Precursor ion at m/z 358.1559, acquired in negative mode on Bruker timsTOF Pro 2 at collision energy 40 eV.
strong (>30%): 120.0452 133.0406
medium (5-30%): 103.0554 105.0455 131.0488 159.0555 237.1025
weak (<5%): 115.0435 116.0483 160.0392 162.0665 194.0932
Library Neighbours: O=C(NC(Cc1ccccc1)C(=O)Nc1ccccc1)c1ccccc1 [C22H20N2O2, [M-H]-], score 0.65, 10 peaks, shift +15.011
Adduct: [M-H]-
Candidate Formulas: C22H21N3O2 (-0.6 ppm), C14H31ClNO5P (+0.9 ppm), C19H22FN3O3 (-3.7 ppm), C11H23F2N5O6 (+4.3 ppm); 63 CHNOPSFCl formulas within 10 ppm
Formula: C22H21N3O2
Fragments: 237.1025 C15H13N2O-, 133.0406 C7H5N2O-, 120.0452 C7H6NO-
Smiles: O=C(NC(Cc1ccccc1)C(=O)NCc1ccccn1)c1ccccc1
